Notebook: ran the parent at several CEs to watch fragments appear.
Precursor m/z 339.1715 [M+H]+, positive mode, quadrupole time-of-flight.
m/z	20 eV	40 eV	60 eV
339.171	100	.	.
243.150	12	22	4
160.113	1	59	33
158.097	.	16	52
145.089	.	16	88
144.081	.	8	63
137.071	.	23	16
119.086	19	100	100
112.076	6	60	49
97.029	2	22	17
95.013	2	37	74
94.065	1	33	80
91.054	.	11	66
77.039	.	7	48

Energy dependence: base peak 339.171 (C20H23N2O3+) at low CE -> 119.086 (C9H11+) at high CE.
Q: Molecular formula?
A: C20H22N2O3
Q: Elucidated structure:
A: Cc1ccc(C2CN(Cc3cc(-c4ccco4)on3)CCO2)c(C)c1
